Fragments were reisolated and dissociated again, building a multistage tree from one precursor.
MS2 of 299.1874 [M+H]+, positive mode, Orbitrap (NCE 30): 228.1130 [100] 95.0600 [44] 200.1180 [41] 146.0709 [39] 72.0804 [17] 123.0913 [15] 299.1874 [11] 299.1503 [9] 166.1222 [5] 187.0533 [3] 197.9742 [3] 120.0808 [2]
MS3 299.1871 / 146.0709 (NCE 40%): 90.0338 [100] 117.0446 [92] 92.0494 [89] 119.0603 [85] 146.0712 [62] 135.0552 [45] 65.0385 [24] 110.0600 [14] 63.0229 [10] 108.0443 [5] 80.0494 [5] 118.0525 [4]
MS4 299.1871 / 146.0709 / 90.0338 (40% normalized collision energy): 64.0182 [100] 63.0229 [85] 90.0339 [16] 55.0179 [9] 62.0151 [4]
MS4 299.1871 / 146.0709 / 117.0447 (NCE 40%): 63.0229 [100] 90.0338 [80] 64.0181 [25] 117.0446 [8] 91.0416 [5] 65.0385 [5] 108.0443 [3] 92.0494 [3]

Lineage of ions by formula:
C17H23N4O+, minus C9H15NO gives C8H8N3+, minus C2H4N2 gives C6H4N+
C17H23N4O+, minus C9H15NO gives C8H8N3+, minus CH3N gives C7H5N2+
FORMULA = C17H22N4O
SMILES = Cc1ccc(C#N)c(N2CCC(C(=O)N3CCCC3)CC2)n1
